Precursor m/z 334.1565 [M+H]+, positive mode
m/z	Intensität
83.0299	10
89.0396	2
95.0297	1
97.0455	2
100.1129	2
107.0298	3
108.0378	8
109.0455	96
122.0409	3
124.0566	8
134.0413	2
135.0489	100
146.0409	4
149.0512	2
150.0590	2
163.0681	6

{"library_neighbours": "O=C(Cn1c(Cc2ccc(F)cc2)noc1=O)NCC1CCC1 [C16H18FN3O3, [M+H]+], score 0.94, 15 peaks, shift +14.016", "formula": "C17H20FN3O3", "smiles": "CC1CCCCN1C(=O)Cn1c(Cc2ccc(F)cc2)noc1=O", "instrument": "Bruker timsTOF Pro 2", "collision_energy": "60 eV", "ccs": "170.4"}
